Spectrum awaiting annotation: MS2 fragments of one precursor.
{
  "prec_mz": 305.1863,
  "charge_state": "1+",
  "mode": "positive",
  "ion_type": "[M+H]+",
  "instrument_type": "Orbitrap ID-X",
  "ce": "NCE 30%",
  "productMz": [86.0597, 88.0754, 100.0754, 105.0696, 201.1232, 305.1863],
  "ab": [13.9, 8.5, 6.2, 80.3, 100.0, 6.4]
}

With [M+H]+ as the ion type, we get M = 305.1863 - 1.0073 = 304.1790.
Candidates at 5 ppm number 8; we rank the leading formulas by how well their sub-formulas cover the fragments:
C17H24N2O3 +1.1 ppm, 100%
C10H24N8OS -1.2 ppm, 100%
C15H26F2N2S +1.8 ppm, 86%
Candidate C17H24N2O3 preferred (+1.1 ppm, RDBE 7); candidates such as C10H24N8OS achieve the same coverage only with more heteroatom kinds.
Fragment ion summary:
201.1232 C9H17N2O3+, loss of C8H8
105.0696 C8H9+, loss of C9H16N2O3
100.0754 C5H10NO+, loss of C12H15NO2; methylene-morpholinium
88.0754 C4H10NO+, loss of C13H15NO2
86.0597 C4H8NO+, loss of C13H17NO2
Fragment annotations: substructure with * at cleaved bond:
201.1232 *N1CCOC(C(=O)N2CCOCC2)C1
105.0696 *C(C)c1ccccc1
88.0754 *N1CCOCC1
86.0597 *N1CCOCC1
Identified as CC(c1ccccc1)N1CCOC(C(=O)N2CCOCC2)C1 (molecular formula C17H24N2O3).
